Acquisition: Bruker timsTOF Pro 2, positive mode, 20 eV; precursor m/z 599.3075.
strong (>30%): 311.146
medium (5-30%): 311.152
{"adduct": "[2M+Na]+", "formula": "C15H20N4O2"}
